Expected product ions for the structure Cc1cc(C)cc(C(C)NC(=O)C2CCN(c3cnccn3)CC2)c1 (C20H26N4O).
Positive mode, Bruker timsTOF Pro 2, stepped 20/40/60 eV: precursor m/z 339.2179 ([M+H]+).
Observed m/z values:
S (30-100%): [133.1020,339.2198]
M (5-30%): [207.1250,105.0704,190.0983,131.0864,162.1034,108.0564,91.0547,117.0706]
W (0-5%): [115.0548,118.0780,134.0722]
Ion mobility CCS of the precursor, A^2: 175.4
